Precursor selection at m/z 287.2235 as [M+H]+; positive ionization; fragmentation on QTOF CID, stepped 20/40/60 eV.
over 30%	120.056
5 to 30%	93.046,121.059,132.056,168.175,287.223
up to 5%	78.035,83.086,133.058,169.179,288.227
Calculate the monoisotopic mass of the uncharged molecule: 286.2157
Which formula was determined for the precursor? C17H27N4+
List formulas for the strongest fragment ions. 168.175 C11H22N+, 132.056 C7H6N3+, 120.056 C6H6N3+
Q: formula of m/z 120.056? C6H6N3+
Q: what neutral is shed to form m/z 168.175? C6H5N3
What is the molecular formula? C17H26N4
Sum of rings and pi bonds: 7
Does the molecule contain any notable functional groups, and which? secondary amine; pyridine
Best-matching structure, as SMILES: CC(C)(C)C1CCC(NCc2nnc3ccccn23)CC1
